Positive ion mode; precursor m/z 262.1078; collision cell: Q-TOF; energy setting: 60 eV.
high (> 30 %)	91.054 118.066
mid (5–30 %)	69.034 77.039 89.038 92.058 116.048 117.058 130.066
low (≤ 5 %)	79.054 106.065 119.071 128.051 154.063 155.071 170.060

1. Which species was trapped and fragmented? [M+H]+
2. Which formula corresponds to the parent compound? C14H15NO4
3. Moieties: carboxylic acid, amide, benzene ring
4. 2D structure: O=C(O)C1CN(C(=O)C2CCOC2)c2ccccc21
